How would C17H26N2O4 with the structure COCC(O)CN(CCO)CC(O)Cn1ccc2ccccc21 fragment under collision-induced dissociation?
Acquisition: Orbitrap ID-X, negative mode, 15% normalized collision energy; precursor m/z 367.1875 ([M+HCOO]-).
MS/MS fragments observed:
strong (>30%): 44.9978
medium (5-30%): 321.1816 [C17H25N2O4-]
weak (<5%): 116.0504 [C8H6N-]
